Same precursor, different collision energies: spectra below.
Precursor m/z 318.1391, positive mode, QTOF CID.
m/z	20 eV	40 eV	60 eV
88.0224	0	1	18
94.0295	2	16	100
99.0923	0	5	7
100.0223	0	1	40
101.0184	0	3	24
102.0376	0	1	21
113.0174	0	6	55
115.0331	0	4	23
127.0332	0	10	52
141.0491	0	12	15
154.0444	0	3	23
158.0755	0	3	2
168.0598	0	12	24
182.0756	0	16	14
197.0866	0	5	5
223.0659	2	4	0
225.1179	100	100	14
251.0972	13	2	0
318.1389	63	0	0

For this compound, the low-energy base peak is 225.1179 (C10H17N4S+) and the high-energy base peak is 94.0295 (C5H4NO+).
Which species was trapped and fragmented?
[M+H]+
Which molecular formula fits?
C15H19N5OS
Name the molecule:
1-(3-cyclopropyl-1,2,4-thiadiazol-5-yl)-4-(1H-pyrrole-2-carbonyl)-1,4-diazepane
SMILES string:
N1(c2nc(C3CC3)ns2)CCCN(C(=O)c2ccc[nH]2)CC1
